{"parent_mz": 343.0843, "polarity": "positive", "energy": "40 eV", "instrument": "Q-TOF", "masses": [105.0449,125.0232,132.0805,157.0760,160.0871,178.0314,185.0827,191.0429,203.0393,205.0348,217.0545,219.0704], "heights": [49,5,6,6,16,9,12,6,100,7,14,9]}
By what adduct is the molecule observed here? [M+H]+
Candidate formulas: C19H10F4N2 (-2.9 ppm), C16H14N4O3S (-4.8 ppm), C11H17F3N4OS2 (-7.5 ppm), C10H16ClFN4O6 (+8.1 ppm), C7H18F3N4O4PS (+9.3 ppm); 101 CHNOPSFCl formulas within 10 ppm
Deduce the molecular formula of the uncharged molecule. C16H14N4O3S
Fragmentation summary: 219.0704 C10H11N4S+, 217.0545 C10H9N4S+, 203.0393 C9H7N4S+, 185.0827 C10H9N4+, 125.0232 C6H5O3+
The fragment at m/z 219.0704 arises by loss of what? C6H4O3
Proposed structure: C=CCn1c(SCc2cc(=O)c(O)co2)nnc1-c1ccncc1
